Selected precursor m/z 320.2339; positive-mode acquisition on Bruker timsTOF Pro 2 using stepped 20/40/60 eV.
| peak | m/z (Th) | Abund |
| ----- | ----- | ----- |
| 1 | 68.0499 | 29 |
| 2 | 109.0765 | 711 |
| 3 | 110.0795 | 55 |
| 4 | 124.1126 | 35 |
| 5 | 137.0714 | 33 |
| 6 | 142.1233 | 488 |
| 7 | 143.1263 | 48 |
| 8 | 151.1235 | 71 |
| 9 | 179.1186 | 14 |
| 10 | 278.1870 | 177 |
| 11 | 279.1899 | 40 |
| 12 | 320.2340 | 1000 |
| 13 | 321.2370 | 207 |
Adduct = [M+H]+
Formula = C18H29N3O2
Smiles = Cc1nn(C(C)C)c(C)c1CC(=O)N1CC2(C)COCC2(C)C1
